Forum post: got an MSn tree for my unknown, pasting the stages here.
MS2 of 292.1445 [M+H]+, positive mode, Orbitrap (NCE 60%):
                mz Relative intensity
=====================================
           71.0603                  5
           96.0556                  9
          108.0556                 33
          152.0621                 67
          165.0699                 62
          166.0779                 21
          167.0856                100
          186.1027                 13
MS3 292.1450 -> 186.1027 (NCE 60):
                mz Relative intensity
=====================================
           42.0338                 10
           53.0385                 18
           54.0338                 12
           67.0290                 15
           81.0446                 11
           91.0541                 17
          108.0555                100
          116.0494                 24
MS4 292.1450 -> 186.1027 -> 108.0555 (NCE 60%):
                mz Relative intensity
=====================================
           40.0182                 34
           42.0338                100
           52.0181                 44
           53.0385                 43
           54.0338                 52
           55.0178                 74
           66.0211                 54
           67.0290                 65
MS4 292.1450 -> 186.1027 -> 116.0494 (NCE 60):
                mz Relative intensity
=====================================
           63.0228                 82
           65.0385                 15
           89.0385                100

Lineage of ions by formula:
C18H18N3O+ -(C7H6O)-> C11H12N3+ -(C6H6)-> C5H6N3+
C18H18N3O+ -(C7H6O)-> C11H12N3+ -(C3H6N2)-> C8H6N+
- Composition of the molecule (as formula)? C18H17N3O
- Canonical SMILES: Cn1cc(NC(=O)C(c2ccccc2)c2ccccc2)cn1
